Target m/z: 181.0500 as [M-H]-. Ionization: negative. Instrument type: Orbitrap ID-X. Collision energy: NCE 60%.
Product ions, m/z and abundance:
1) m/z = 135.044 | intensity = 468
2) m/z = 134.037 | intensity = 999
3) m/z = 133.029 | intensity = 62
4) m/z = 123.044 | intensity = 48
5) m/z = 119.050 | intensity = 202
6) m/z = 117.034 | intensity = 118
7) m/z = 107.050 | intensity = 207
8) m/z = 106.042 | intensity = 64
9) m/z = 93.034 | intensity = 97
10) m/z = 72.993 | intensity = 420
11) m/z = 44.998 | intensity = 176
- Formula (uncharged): C9H10O4
- Annotated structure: O=C(O)C(O)Cc1ccc(O)cc1
- Which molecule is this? (+-)-3-(4-Hydroxyphenyl)lactic acid
- Literature-reported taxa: Homo sapiens
